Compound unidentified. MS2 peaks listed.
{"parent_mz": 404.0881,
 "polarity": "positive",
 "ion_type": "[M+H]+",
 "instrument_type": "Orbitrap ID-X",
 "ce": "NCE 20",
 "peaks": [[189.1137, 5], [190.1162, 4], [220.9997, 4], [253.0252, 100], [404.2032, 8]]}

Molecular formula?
C16H16F3N3O4S
What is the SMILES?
COC(=O)C(NC(=O)COc1ccccc1)(Nc1nc(C)cs1)C(F)(F)F
